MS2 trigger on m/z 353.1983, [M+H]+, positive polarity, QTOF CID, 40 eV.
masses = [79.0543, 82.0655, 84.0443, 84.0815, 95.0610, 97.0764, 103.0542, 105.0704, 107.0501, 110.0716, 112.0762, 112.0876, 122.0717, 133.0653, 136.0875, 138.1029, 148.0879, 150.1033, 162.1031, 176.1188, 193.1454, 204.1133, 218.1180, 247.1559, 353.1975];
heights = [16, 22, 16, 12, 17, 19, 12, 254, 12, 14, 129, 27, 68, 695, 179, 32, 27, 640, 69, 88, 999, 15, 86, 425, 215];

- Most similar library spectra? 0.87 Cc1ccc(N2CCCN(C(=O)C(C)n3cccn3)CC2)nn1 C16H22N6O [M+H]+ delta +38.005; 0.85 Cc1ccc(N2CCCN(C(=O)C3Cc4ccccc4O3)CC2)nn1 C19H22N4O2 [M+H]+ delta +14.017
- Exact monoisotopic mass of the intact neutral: 352.1899
- Provide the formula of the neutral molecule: C20H24N4O2
- Calculated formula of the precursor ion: C20H25N4O2+
- Suggested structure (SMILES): Cc1ccc(N2CCCN(C(=O)C3CCc4ccccc4O3)CC2)nn1
